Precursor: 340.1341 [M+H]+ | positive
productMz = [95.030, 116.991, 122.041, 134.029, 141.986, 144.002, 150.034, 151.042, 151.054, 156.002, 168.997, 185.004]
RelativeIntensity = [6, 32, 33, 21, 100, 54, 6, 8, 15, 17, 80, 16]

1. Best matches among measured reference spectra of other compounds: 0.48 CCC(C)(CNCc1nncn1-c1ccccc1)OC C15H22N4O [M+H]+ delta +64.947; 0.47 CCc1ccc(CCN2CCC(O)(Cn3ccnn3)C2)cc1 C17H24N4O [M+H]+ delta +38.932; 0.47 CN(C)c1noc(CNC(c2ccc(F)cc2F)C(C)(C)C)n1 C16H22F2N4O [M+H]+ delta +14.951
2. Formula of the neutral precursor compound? C15H19ClFN5O
3. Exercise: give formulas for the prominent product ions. 156.002 C7H4ClFN+; 144.002 C6H4ClFN+; 141.986 C6H2ClFN+
4. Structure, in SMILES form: CC(C)N(C(=O)c1nnn(C(C)(C)C)n1)c1ccc(F)cc1Cl
5. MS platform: Bruker timsTOF Pro 2
6. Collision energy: 60 eV
7. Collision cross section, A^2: 267.7
